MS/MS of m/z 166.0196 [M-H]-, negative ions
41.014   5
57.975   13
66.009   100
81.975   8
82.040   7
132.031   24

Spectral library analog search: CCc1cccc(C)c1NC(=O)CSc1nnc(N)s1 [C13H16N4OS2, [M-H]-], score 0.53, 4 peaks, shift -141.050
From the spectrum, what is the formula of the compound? C5H5N5S
Tentative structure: Nc1nc(S)c2[nH]cnc2n1
Can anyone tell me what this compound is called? 6-Thioguanine
Reported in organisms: Paris polyphylla
Instrument: Orbitrap ID-X
Which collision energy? NCE 60
